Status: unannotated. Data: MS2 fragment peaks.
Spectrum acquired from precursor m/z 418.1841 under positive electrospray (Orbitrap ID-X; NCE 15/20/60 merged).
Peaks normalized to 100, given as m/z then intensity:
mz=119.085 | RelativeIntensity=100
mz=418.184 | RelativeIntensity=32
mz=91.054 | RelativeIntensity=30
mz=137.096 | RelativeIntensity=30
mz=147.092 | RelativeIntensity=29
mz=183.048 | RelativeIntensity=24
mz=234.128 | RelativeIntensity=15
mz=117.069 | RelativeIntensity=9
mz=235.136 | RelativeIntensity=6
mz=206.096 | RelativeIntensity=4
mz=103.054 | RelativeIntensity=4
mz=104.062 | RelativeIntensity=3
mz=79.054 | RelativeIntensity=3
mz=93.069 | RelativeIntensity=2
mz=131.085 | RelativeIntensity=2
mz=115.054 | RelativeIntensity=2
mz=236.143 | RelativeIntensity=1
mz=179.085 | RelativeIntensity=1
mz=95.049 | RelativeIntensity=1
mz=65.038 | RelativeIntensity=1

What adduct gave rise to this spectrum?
[M+H-H2O]+
Proposed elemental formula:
C26H29NO3S
2D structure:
Cc1cc(C)c(S(=O)(=O)N2CCCC2C(O)(c2ccccc2)c2ccccc2)c(C)c1
